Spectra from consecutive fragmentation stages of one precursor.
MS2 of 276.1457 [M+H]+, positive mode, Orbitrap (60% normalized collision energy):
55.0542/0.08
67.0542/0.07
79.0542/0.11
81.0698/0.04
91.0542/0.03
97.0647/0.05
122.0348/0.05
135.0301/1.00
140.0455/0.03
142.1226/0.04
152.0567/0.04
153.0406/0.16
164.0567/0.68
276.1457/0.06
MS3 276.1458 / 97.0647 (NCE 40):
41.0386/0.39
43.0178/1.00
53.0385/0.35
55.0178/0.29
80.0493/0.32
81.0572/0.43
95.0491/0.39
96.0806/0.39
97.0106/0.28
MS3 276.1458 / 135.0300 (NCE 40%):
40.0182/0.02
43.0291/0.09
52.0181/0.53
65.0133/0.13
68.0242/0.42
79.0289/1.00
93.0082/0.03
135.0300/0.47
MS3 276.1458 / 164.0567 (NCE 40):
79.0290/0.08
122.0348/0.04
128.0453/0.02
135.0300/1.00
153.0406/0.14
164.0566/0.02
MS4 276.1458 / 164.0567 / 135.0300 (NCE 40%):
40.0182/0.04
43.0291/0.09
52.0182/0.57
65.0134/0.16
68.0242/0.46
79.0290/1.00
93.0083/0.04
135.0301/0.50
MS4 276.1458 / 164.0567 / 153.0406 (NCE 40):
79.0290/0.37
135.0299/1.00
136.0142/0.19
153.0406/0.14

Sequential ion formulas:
C13H18N5O2+, minus C7H9N5O gives C6H9O+
C13H18N5O2+, minus C8H15NO gives C5H3N4O+
C13H18N5O2+, minus C7H12O gives C6H6N5O+, minus CH3N gives C5H3N4O+
1. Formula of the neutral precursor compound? C13H17N5O2
2. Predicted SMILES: O=c1[nH]c(N2CCC3(CCCOC3)C2)nc2[nH]ncc12
